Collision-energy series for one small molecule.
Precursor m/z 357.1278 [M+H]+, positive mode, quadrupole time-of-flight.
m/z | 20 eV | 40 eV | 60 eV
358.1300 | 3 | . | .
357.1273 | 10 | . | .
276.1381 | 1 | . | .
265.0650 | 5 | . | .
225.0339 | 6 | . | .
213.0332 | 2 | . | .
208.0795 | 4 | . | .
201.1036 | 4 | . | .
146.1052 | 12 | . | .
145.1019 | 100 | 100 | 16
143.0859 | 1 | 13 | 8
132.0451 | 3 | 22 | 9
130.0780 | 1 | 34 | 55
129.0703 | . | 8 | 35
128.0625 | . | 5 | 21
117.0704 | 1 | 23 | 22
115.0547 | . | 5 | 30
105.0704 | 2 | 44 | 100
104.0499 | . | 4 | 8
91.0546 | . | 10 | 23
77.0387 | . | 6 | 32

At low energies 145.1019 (C11H13+) dominates the spectrum; 105.0704 (C8H9+) does so at high energies.
Fragments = 145.1019 C11H13+; 143.0859 C11H11+; 132.0451 C8H6NO+; 130.0780 C10H10+; 129.0703 C10H9+; 128.0625 C10H8+; 117.0704 C9H9+; 115.0547 C9H7+
Formula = C19H20N2O3S
Smiles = Cc1cccc(C2CCCN2S(=O)(=O)Cc2noc3ccccc23)c1
Name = 3-({[2-(3-methylphenyl)pyrrolidin-1-yl]sulfonyl}methyl)-1,2-benzoxazole
